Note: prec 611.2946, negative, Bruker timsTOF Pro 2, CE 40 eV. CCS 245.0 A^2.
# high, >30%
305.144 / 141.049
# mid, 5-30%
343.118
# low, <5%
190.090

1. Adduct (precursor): [2M-H]-
2. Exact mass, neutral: 306.1514
3. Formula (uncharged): C15H22N4OS
4. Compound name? 1-[(4-cyanocyclohexyl)methyl]-3-(4-ethyl-5-methyl-1,3-thiazol-2-yl)urea
5. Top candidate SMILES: C(=O)(NCC1CCC(C#N)CC1)Nc1nc(CC)c(C)s1
